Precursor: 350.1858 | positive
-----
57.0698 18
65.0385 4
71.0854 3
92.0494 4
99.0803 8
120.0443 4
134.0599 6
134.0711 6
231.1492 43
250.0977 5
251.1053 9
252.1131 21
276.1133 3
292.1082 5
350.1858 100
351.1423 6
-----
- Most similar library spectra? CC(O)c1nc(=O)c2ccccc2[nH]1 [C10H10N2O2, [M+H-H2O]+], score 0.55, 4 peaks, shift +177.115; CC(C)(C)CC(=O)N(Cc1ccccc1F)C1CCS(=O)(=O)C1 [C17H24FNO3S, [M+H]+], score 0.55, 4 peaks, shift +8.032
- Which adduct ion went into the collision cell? [M+H]+
- Possible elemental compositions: C18H27ClF3N (+0.3 ppm), C16H24ClN7 (+1.0 ppm), C21H23N3O2 (-1.4 ppm); 19 CHNOPSFCl formulas within 5 ppm
- So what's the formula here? C21H23N3O2
- What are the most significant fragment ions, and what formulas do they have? 252.1131 C15H14N3O+; 99.0803 C6H11O+; 57.0698 C4H9+
- Putative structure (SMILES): Cc1nc2ccccc2c(=O)n1-c1cccc(NC(=O)CC(C)(C)C)c1
- Which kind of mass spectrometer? Orbitrap ID-X, MSn scans merged into one pseudo-MS2
- Energy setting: merged NCE 20/40/60
